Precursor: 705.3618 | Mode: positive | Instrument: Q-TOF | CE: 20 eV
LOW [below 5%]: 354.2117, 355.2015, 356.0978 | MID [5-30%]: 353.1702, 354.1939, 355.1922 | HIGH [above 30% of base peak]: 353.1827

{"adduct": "[2M+H]+", "formula": "C17H20N8O"}
